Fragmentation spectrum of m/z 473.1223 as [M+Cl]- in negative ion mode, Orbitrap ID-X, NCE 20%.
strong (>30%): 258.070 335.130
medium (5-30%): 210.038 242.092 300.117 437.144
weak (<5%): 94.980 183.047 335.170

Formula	C23H23FN4O2S
Rdbe	14
Groups	amide, lactam, thioether, benzene ring, aryl fluoride
Smiles	CCC(SC1=Nc2ccccc2C2=NC(C(C)C)C(=O)N12)C(=O)Nc1ccc(F)cc1
